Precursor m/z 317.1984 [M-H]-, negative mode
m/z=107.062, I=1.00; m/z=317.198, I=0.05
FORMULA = C17H26N4O2
GROUPS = amide, urea, pyridine, piperidine
SMILES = Cc1cc(NC(=O)NC2CCN(C(=O)CC(C)C)CC2)ccn1
NAME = 3-[1-(3-methylbutanoyl)piperidin-4-yl]-1-(2-methylpyridin-4-yl)urea
INSTRUMENT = Bruker timsTOF Pro 2
COLLISION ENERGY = 20/40/60 eV combined
CCS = 193.0
